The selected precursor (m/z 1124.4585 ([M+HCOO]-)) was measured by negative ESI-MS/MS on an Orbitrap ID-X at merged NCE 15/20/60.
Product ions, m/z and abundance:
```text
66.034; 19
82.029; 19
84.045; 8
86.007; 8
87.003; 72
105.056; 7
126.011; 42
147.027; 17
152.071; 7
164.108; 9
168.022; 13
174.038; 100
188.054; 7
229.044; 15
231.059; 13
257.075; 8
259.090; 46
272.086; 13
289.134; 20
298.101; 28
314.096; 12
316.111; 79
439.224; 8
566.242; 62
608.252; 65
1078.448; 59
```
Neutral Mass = 1079.4593
Precursor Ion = C58H71ClN7O12S-
Fragments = 1078.448 C57H69ClN7O10S-; 259.090 C14H15N2OS-; 126.011 C6H5ClN-
Neutral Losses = CH2O2 (formic acid from the adduct) to 1078.448
Formula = C57H70ClN7O10S
Groups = amide, alcohol, aniline nitrogen, benzene ring, pyrrolidine, thiazole, aryl chloride
Name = MZP-55
Smiles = CC(=O)N1c2ccc(-c3ccc(C(=O)NCCOCCOCCOCCOCC(=O)NC(C(=O)N4CC(O)CC4C(=O)NCc4ccc(-c5scnc5C)cc4)C(C)(C)C)cc3)cc2C(Nc2ccc(Cl)cc2)CC1C
